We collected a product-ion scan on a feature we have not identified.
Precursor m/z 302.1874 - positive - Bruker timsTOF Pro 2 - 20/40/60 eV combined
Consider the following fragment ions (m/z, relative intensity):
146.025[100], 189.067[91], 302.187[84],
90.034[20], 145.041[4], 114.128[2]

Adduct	[M+H]+
Formula	C17H23N3O2
Smiles	CC1CCCCN(c2nc3ccccc3c(=O)n2CCO)C1
